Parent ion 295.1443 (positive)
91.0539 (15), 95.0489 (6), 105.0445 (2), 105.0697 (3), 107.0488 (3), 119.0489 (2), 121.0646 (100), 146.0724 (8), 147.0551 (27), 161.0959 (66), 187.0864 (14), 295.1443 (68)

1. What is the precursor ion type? [M+H-H2O]+
2. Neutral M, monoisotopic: 312.1474
3. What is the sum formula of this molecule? C18H20N2O3
4. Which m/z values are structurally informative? 121.0646 = methoxybenzyl, 107.0488 = hydroxybenzyl, 91.0539 = benzyl/tropylium
5. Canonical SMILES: C(C)(O)(CNc1nc2ccccc2o1)Cc1ccc(OC)cc1
6. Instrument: Orbitrap ID-X
7. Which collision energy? NCE 20/30/60 merged
